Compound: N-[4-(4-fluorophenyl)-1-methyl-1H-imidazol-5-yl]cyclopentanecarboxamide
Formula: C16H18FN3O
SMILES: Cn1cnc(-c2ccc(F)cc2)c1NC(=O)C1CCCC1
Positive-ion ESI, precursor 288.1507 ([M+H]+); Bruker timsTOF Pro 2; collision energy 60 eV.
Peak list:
strong (>30%): 109.045 122.041 124.056 136.056 190.078
medium (5-30%): 69.070 97.045 123.048 134.040 135.048 138.072 149.052 150.059 151.067 165.082 173.052 177.071 192.093
CCS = 169.3
